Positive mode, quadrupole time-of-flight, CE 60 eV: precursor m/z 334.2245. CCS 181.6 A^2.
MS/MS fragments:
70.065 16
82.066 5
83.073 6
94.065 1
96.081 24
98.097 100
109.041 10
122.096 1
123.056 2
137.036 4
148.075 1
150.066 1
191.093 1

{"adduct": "[M+H]+", "precursor_ion": "C17H28N5O2+", "fragments": "137.036 C6H5N2O2+, 109.041 C5H5N2O+, 98.097 C6H12N+, 96.081 C6H10N+, 83.073 C5H9N+, 82.066 C5H8N+, 70.065 C4H8N+", "formula": "C17H27N5O2", "rdbe": "7", "smiles": "COc1cnc(C(=O)N(C)C2CCN(C3CCN(C)CC3)C2)nc1"}
